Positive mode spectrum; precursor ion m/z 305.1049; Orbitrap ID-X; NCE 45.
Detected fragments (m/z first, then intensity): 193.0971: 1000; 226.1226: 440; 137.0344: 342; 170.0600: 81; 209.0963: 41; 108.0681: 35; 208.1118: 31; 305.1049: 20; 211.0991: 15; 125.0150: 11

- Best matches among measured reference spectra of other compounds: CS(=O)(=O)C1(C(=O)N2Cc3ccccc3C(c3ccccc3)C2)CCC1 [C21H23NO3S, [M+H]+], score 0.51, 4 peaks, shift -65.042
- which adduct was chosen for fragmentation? [M+H]+
- Monoisotopic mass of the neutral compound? 304.0979
- Formula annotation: C16H17ClN2O2
- Note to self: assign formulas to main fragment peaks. 226.1226 C15H16NO+; 209.0963 C15H13O+; 193.0971 C10H13N2O2+; 170.0600 C11H8NO+; 137.0344 C6H5N2O2+
- Substructure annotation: ketone; urea; benzene ring; aryl chloride
- Output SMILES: CC1(C)CC(=O)C2=C(C1)NC(=O)NC2c1ccccc1Cl
